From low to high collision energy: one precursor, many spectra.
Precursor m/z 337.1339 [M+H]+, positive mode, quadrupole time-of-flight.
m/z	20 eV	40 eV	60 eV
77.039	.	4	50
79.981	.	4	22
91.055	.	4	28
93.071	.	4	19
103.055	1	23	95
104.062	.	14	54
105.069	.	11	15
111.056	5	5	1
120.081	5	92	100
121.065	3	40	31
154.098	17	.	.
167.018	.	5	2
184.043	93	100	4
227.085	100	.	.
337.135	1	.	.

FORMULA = C15H20N4O3S
SMILES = CC(c1ccc(S(N)(=O)=O)cc1)N(C)Cc1nc(C2CC2)no1
NAME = 4-(1-{[(3-cyclopropyl-1,2,4-oxadiazol-5-yl)methyl](methyl)amino}ethyl)benzene-1-sulfonamide
